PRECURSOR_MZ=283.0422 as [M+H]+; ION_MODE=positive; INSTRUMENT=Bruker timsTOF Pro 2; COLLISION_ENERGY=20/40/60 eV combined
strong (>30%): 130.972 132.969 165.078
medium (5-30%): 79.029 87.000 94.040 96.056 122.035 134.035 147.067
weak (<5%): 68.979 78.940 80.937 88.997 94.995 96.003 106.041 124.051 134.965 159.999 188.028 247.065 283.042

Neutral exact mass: 282.0342. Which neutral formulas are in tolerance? C5H10ClF3N4O4 (+2.3 ppm), C11H11ClN4OS (+2.5 ppm), C9H13ClFN2O3P (+4.6 ppm), C5H13ClF2N4O3S (-5.6 ppm), C13H9ClF2N2O (-7.9 ppm); 51 CHNOPSFCl formulas within 10 ppm. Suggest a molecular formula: C11H11ClN4OS. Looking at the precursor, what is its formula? C11H12ClN4OS+. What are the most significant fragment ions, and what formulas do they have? 165.078 C7H9N4O+, 147.067 C7H7N4+, 130.972 C5H4ClS+, 94.040 C4H4N3+, 79.029 C4H3N2+. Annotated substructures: amide; thiophene; aryl chloride. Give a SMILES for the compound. CN(Cc1ccc(Cl)s1)C(=O)c1nccnc1N.
